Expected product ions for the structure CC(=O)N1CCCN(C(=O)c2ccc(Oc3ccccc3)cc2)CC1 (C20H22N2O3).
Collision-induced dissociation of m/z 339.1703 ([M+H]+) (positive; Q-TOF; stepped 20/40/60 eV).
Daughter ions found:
**MAJOR (> 30 %)** 197.0612 [C13H9O2+]
**MODERATE (5–30 %)** 115.0551	141.0708 [C11H9+]
**MINOR (≤ 5 %)** 339.1713 [C20H23N2O3+]
